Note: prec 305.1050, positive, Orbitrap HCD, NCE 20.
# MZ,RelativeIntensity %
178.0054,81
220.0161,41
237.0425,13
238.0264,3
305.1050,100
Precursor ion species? [M+H]+. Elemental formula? C16H17ClN2O2. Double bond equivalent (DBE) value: 9. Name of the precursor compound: 3-(2-chlorophenyl)-N-cyclopentyl-5-methyl-1,2-oxazole-4-carboxamide. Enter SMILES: Cc1onc(-c2ccccc2Cl)c1C(=O)NC1CCCC1.
